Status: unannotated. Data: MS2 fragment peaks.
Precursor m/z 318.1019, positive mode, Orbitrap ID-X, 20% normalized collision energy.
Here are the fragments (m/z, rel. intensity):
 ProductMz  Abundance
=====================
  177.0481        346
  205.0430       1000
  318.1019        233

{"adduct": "[M+H]+", "neutral_mass": "317.0946", "precursor_ion": "C14H16N5O2S+", "fragments": "205.0430 C10H9N2OS+, 177.0481 C9H9N2S+", "formula": "C14H15N5O2S", "rdbe": "10", "groups": "amide, benzene ring, thiazole", "smiles": "Cc1noc(CNC(=O)CN(C)c2nc3ccccc3s2)n1"}
